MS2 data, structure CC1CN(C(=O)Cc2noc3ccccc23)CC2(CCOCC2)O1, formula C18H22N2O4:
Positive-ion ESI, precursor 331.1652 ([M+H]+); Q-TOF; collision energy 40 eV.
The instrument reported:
77.039 10 = C6H5+; 97.065 29 = C6H9O+; 132.045 100 = C8H6NO+; 154.124 28 = C9H16NO+; 160.040 27 = C9H6NO2+; 172.134 12 = C9H18NO2+; 217.098 22 = C12H13N2O2+; 313.155 18 = C18H21N2O3+
Ion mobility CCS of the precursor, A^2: 180.2
